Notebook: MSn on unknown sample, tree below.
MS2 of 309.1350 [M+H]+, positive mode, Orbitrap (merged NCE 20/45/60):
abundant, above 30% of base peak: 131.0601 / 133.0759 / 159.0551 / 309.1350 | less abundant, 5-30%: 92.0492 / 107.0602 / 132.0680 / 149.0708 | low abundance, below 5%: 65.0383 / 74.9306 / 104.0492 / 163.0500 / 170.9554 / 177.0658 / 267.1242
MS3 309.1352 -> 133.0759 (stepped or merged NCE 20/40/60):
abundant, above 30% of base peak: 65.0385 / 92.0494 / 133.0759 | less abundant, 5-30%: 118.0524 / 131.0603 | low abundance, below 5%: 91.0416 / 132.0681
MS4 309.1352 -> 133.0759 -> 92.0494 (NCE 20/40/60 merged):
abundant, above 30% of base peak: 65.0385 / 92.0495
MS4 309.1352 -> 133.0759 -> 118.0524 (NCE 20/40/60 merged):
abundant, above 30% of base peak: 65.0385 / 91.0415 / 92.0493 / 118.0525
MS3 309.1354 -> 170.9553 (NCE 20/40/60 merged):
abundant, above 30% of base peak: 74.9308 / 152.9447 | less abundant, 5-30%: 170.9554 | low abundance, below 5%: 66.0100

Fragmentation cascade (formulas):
C17H17N4O2+ -(C9H8N2O2)-> C8H9N2+ -(C2H3N)-> C6H6N+
C17H17N4O2+ -(C9H8N2O2)-> C8H9N2+ -(CH3)-> C7H6N2+
1. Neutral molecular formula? C17H16N4O2
2. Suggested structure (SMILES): CC(=O)Nc1ccc(NC(=O)c2cccc3ncn(C)c23)cc1
